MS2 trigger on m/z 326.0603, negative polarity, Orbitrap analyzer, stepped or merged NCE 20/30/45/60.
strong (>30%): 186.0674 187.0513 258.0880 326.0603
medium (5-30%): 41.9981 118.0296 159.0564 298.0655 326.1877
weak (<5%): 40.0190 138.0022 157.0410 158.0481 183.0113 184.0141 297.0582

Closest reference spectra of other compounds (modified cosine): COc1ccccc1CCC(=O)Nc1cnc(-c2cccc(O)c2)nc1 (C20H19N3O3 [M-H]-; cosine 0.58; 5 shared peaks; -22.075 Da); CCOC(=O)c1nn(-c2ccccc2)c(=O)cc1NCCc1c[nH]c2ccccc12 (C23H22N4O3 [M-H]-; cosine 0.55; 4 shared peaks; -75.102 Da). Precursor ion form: [M-H]-. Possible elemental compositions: C16H13N3O3S (-0.6 ppm), C9H16ClFN5O3P (+3.8 ppm), C18H14ClNO3 (+4.1 ppm); 40 CHNOPSFCl formulas within 5 ppm. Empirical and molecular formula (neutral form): C16H13N3O3S. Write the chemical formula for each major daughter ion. 298.0655 C15H12N3O2S-, 187.0513 C10H7N2O2-, 186.0674 C10H8N3O-, 159.0564 C9H7N2O-, 158.0481 C9H6N2O-, 138.0022 C6H4NOS-, 41.9981 CNO-, 40.0190 C2H2N-. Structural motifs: amide; benzene ring; thiophene; pyrazole. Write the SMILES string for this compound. O=C(NCc1ccsc1)c1cc(-c2ccc3c(c2)OCO3)n[nH]1.
